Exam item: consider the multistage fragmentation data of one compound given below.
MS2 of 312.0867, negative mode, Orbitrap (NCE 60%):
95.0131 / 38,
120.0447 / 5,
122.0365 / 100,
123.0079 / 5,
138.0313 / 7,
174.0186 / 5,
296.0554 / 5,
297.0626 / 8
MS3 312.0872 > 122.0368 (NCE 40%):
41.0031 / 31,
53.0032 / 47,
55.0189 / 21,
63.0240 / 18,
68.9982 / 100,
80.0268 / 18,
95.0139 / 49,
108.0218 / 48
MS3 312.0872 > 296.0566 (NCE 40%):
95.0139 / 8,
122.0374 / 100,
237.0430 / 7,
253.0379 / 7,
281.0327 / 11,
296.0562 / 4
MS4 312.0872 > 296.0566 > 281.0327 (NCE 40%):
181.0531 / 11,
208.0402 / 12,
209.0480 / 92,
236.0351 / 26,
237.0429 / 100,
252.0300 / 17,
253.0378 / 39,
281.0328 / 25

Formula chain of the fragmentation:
C17H14NO5- -(C10H8NO3)-> C7H6O2-
C17H14NO5- -(CH4)-> C16H10NO5- -(CH3)-> C15H7NO5-
{"adduct": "[M-H]-", "formula": "C17H15NO5", "smiles": "COc1cc(OC)cc(C(=O)Nc2ccc3c(c2)COC3=O)c1"}
